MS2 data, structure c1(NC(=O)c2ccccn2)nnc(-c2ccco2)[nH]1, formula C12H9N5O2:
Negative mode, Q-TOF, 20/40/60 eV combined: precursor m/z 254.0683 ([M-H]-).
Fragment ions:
175.0249,999 [C7H3N4O2-]
254.0681,778 [C12H8N5O2-]
147.0304,128 [C6H3N4O-]
146.0361,75
Ion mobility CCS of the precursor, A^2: 158.8
